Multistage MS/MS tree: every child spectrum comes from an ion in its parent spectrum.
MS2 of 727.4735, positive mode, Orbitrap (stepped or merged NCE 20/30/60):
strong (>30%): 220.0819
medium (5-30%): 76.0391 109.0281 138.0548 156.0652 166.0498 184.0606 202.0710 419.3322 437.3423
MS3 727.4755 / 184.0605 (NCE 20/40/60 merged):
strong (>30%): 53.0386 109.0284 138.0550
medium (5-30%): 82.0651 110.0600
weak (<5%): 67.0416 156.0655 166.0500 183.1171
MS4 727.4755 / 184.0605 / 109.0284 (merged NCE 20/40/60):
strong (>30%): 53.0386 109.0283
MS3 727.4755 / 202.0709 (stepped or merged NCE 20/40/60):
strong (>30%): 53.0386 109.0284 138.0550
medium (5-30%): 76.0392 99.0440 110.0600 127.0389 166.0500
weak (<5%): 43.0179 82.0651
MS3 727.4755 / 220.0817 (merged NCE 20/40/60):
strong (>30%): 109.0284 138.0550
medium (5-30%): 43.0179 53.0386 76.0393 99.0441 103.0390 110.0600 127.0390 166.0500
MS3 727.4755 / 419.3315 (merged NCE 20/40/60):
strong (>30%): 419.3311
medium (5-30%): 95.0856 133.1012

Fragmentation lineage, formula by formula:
C38H67N2O11+, minus C30H57NO7 gives C8H10NO4+, minus C2H5NO2 gives C6H5O2+
C38H67N2O11+, minus C30H55NO6 gives C8H12NO5+
C38H67N2O11+, minus C30H53NO5 gives C8H14NO6+
{"adduct": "[M+NH4]+", "formula": "C38H63NO11", "smiles": "CC(O)(CC(=O)NCC(=O)O)CC(=O)OC1C(O)CC2(C)C3=C(CCC2C1(C)C)C1(C)CCC(C(CO)CCC(O)C(C)(C)O)C1(C)C(O)C3", "name": "Fasciculic acid C"}
